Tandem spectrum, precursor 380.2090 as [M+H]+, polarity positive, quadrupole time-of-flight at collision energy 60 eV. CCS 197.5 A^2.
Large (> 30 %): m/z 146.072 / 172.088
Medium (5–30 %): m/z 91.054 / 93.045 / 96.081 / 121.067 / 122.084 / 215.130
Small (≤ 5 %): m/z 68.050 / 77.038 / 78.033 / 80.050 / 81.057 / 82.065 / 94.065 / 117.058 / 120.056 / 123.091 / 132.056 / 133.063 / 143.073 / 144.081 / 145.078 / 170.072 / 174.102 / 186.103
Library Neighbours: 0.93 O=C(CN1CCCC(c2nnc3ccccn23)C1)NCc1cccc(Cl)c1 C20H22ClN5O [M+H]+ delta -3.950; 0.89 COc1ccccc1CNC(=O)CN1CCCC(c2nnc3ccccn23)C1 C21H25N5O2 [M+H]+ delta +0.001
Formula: C21H25N5O2
Fragments: 172.088 C10H10N3+, 146.072 C8H8N3+, 96.081 C6H10N+
Diagnostic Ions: 91.054 = benzyl/tropylium
Name: N-[(3-methoxyphenyl)methyl]-2-(3-{[1,2,4]triazolo[4,3-a]pyridin-3-yl}piperidin-1-yl)acetamide
Smiles: COc1cccc(CNC(=O)CN2CCCC(c3nnc4ccccn34)C2)c1
